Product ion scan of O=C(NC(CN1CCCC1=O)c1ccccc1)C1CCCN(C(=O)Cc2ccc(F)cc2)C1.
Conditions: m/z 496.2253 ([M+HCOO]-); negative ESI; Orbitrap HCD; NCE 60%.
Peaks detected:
moz: 44.9977; rel: 0.408 | moz: 57.0343; rel: 0.072 | moz: 83.0499; rel: 0.064 | moz: 84.0451; rel: 1.000 | moz: 118.0663; rel: 0.068 | moz: 126.0921; rel: 0.158 | moz: 229.1346; rel: 0.864 | moz: 314.1878; rel: 0.171
